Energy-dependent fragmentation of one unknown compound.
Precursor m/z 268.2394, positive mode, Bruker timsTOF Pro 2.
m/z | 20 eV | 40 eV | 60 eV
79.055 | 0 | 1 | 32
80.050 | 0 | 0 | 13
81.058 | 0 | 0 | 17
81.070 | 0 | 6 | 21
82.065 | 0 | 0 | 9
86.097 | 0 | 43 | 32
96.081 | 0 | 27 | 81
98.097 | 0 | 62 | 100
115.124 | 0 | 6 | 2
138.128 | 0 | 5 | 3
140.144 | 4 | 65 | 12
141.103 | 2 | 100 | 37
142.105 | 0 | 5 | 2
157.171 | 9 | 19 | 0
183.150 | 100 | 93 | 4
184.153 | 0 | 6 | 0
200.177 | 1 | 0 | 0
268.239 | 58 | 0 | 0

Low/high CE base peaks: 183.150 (C10H19N2O+) / 98.097 (C6H12N+).
1. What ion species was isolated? [M+H]+
2. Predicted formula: C15H29N3O
3. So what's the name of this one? 3-(1-cyclopropylethyl)-1-{[1-(propan-2-yl)piperidin-3-yl]methyl}urea
4. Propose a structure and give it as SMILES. C1(C(C)NC(=O)NCC2CCCN(C(C)C)C2)CC1
